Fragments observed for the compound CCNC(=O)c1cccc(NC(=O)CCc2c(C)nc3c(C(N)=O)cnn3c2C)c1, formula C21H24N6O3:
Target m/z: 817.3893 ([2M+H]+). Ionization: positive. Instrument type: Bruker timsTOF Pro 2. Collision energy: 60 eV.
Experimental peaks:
strong (>30%): 392.172
medium (5-30%): 321.136 346.131 349.131
Collision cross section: 267.6
